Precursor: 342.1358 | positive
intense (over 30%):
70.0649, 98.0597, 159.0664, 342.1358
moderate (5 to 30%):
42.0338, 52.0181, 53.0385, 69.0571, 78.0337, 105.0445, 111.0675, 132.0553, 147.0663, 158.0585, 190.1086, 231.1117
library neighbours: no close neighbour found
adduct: [M+H]+
formula: C17H16FN5O2
smiles: CN(C(=O)COc1ccc(F)cc1)C1CN(c2nccnc2C#N)C1
name: N-[1-(3-Cyanopyrazin-2-yl)azetidin-3-yl]-2-(4-fluorophenoxy)-N-methylacetamide
instrument: Orbitrap ID-X, MSn scans merged into one pseudo-MS2
collision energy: merged NCE 20/30/40/60
